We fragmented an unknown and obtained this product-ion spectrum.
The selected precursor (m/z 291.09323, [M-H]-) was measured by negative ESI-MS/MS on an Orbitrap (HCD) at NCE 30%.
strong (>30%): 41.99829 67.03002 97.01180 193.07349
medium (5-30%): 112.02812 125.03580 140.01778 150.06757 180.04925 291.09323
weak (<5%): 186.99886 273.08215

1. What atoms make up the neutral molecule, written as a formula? C13H16N4O2S
2. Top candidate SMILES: Cc1csc(C(=O)NC(C)(Cn2cccn2)C(N)=O)c1
